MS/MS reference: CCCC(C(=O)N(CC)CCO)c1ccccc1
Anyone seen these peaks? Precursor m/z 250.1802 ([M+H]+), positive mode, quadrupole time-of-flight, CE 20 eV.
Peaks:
91.0546 (100),
133.1017 (56),
90.0918 (44),
72.0813 (18),
250.1807 (18),
205.1228 (14),
232.1700 (5)
CCS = 158.4
